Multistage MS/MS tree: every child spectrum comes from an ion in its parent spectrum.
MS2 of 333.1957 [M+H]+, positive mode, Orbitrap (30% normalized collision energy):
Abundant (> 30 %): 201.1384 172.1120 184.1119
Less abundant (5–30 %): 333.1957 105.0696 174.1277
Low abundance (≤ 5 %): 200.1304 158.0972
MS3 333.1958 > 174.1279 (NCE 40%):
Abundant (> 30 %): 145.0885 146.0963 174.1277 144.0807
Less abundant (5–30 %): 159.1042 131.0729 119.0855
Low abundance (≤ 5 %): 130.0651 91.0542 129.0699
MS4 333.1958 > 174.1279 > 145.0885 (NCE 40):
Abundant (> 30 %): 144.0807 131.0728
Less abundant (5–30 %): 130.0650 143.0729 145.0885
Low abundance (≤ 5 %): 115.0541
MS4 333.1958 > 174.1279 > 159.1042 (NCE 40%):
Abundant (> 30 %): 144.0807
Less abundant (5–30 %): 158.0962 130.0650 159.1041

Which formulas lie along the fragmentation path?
C22H25N2O+ -(C10H9NO)-> C12H16N+ -(C2H5)-> C10H11N+
C22H25N2O+ -(C10H9NO)-> C12H16N+ -(CH3)-> C11H13N+
1. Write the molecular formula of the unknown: C22H24N2O
2. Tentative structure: CCn1cc2c3c(cccc31)CN(C(=O)Cc1ccccc1C)CC2
3. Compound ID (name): 1-(1-ETHYL-1,3,4,6-TETRAHYDRO-5H-AZEPINO[5,4,3-CD]INDOL-5-YL)-2-(2-METHYLPHENYL)-1-ETHANONE
